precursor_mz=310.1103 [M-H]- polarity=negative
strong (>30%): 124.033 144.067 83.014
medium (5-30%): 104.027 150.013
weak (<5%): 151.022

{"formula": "C15H18FNO5", "fragments": "150.013 C8H3FO2-; 144.067 C6H10NO3-; 124.033 C7H5FO-; 104.027 C7H4O-; 83.014 C4H3O2-", "smiles": "COc1ccc(F)cc1CC(=O)N1CCOCC1CC(=O)O", "instrument": "Bruker timsTOF Pro 2", "collision_energy": "60 eV", "ccs": "168.7"}
